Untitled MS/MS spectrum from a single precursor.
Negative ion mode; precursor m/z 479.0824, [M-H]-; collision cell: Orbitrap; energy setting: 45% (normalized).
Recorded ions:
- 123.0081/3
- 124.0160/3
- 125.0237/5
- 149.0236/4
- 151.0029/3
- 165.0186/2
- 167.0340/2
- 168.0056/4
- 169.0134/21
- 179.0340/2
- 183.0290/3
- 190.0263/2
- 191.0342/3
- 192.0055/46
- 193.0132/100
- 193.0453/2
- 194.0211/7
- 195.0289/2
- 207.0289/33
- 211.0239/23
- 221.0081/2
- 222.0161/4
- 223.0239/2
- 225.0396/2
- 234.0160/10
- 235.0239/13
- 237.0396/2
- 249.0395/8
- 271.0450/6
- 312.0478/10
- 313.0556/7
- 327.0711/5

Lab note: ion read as [M-H]-, so M = 479.0824 + 1.0073 = 480.0897 Da.
Only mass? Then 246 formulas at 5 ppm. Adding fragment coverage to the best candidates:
C19H21F4N2O4PS +0.2 ppm, 100%
C13H15F3N10O5S -0.6 ppm, 100%
C20H15F3N4O7 +0.8 ppm, 100%
C21H20O13 -1.5 ppm, 99%
Fragment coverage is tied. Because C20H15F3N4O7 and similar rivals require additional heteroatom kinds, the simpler C21H20O13 is chosen (-1.5 ppm; RDBE 12).
Assigned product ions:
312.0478 C13H12O9-, loss of C8H7O4
235.0239 C11H7O6-, loss of C10H12O7
211.0239 C9H7O6-, loss of C12H12O7
207.0289 C10H7O5-, loss of C11H12O8
193.0132 C9H5O5-, loss of C12H14O8
192.0055 C9H4O5-, loss of C12H15O8
169.0134 C7H5O5-, loss of C14H14O8; gallate
Each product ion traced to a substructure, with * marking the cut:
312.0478 *OCC1OC2c3c(cc(O)c(O*)c3O)C(=O)OC2C(O)C1O
235.0239 *C(O)C1OC(=O)c2cc(O)c(OC)c(O)c2C1*
211.0239 *OC(*)COC(=O)c1cc(O)c(O)c(O)c1
207.0289 *C1OC(=O)c2cc(O)c(OC)c(O)c2C1*
Conclusion: 11-o-Galloylbergenin, C21H20O13, C12OC(COC(=O)c3cc(O)c(O)c(O)c3)C(O)C(O)C1OC(=O)c1cc(O)c(OC)c(O)c12.
Record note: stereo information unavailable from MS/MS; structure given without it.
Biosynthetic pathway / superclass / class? Shikimates and Phenylpropanoids > Coumarins > Isocoumarins
